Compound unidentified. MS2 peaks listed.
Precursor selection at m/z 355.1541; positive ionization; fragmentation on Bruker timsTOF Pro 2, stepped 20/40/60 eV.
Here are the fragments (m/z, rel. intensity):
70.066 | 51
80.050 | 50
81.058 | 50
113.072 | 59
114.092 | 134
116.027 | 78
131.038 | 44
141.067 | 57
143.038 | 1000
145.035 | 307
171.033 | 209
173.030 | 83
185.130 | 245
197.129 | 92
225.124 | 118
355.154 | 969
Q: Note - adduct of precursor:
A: [M+H]+
Q: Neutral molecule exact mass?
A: 354.1459
Q: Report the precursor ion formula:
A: C16H24ClN4O3+
Q: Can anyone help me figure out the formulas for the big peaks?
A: 185.130 C9H17N2O2+, 171.033 C7H8ClN2O+, 143.038 C6H8ClN2+
Q: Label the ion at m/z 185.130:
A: C9H17N2O2+
Q: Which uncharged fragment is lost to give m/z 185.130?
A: C7H7ClN2O
Q: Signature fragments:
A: 70.066 = pyrrolinium (proline/pyrrolidine immonium)
Q: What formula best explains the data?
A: C16H23ClN4O3
Q: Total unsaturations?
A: 7
Q: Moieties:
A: amide, lactam, pyrazole, aryl chloride
Q: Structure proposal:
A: Cc1nn(CC(=O)NC2CCN(C3CCOCC3)C2=O)c(C)c1Cl
Q: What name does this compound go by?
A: 2-(4-chloro-3,5-dimethyl-1H-pyrazol-1-yl)-N-[1-(oxan-4-yl)-2-oxopyrrolidin-3-yl]acetamide
